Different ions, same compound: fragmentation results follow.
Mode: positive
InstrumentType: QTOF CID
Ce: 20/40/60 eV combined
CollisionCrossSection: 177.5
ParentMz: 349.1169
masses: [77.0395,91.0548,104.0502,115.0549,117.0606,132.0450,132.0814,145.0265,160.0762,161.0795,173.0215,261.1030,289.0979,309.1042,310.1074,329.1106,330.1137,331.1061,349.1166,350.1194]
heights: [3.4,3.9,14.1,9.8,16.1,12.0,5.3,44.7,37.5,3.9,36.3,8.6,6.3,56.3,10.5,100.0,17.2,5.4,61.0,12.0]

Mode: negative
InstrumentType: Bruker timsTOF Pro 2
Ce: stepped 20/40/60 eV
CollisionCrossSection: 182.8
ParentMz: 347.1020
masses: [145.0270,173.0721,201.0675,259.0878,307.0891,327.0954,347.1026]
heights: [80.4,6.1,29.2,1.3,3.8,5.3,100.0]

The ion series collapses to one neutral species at 348.1096 from 349.1169 as [M+H]+; 348.1093 from 347.1020 as [M-H]-.
Identify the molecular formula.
C18H15F3N2O2
What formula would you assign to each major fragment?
from the [M-H]- precursor, 327.0954 C18H13F2N2O2-; 307.0891 C18H12FN2O2-; 201.0675 C11H9N2O2-; 173.0721 C10H9N2O-; 145.0270 C7H4F3-
Structure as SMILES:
O=C(Nc1cccc(N2CCCC2=O)c1)c1ccccc1C(F)(F)F
